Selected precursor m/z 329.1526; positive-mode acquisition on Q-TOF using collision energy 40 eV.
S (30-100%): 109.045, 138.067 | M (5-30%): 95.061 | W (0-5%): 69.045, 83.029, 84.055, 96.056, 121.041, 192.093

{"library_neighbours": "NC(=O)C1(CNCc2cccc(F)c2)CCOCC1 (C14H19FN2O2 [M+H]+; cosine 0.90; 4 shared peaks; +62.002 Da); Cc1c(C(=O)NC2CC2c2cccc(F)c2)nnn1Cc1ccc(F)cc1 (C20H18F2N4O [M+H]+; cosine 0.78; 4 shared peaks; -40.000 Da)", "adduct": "[M+H]+", "candidate_formulas": "C18H20F4O (+0.9 ppm), C16H17FN6O (+1.6 ppm), C21H19F3 (+4.4 ppm), C11H23F2N4O3P (-6.9 ppm), C16H22F2N2OS (+9.9 ppm); 50 CHNOPSFCl formulas within 10 ppm", "formula": "C16H17FN6O", "groups": "urea, benzene ring, pyrazole, aryl fluoride", "smiles": "Cc1n[nH]c(C)c1NC(=O)Nc1ccnn1Cc1ccc(F)cc1"}
